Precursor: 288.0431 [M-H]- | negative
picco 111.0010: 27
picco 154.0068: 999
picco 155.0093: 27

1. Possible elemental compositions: C14H12NO4P (-0.1 ppm), C15H12ClNO3 (-0.7 ppm), C10H13Cl2N5O (+2.3 ppm), C11H10F3N3OS (+2.5 ppm), C12H13ClFNO4 (-4.6 ppm); 52 CHNOPSFCl formulas within 10 ppm
2. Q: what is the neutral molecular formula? C15H12ClNO3
3. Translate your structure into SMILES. O=C(O)c1cccc(CNC(=O)c2ccc(Cl)cc2)c1
4. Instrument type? Bruker timsTOF Pro 2
5. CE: 40 eV
6. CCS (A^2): 176.9
